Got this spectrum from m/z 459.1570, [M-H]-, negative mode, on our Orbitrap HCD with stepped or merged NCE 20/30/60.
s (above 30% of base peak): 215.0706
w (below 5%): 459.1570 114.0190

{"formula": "C26H24N2O6", "fragments": "215.0706 C13H11O3-", "name": "EiM07-17170", "smiles": "Cc1c(OCC(=O)NC(Cc2c[nH]c3ccccc23)C(=O)O)ccc2c3c(c(=O)oc12)CCC3"}
